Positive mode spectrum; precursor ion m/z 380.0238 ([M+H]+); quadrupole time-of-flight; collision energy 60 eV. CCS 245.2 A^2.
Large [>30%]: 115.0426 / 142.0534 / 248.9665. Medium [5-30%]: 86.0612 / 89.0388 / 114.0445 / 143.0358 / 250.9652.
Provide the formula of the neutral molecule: C15H14BrN3O4. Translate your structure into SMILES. O=C(O)C1CN(C(=O)c2ccn(-c3cccc(Br)c3)n2)CCO1.
